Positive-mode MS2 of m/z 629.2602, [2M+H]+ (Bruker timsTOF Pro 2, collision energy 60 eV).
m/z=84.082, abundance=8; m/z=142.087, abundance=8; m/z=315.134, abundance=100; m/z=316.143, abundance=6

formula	C17H18N2O4
fragments	315.134 C17H19N2O4+; 142.087 C7H12NO2+; 84.082 C5H10N+
smiles	CC1(C(=O)O)CCN(C(=O)Cn2ccc(=O)c3ccccc32)C1
name	3-methyl-1-[2-(4-oxo-1,4-dihydroquinolin-1-yl)acetyl]pyrrolidine-3-carboxylic acid
